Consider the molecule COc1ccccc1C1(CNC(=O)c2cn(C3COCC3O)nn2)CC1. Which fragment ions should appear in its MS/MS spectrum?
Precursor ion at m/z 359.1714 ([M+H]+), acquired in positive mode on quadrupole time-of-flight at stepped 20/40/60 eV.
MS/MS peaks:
359.171|0.207 = C18H23N4O4+
331.164|0.097
218.118|0.060
199.083|0.128 = C7H11N4O3+
188.105|0.076
161.097|1.000 = C11H13O+
146.073|0.181
133.065|0.118 = C9H9O+
131.050|0.098 = C9H7O+
129.070|0.061 = C10H9+
121.066|0.199 = C8H9O+
119.050|0.058 = C8H7O+
107.050|0.066 = C7H7O+
105.071|0.252 = C8H9+
103.055|0.075 = C8H7+
91.055|0.277 = C7H7+
